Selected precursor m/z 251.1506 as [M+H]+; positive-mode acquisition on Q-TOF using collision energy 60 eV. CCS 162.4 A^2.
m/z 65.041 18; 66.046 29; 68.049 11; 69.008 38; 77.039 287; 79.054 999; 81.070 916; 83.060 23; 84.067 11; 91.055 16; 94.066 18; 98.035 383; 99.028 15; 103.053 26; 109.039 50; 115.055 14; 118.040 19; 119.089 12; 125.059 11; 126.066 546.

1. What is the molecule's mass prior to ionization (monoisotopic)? 250.1430
2. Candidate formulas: C12H18N4O2 (+1.4 ppm), C9H19FN4O3 (-3.2 ppm), C12H26OS2 (+3.3 ppm), C11H23ClN2O2 (-5.9 ppm), C11H22O6 (+6.7 ppm); 7 CHNOPSFCl formulas within 10 ppm
3. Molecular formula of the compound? C12H18N4O2
4. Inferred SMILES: O=C(NCCCc1nc(=O)[nH][nH]1)C1CC2CC2C1
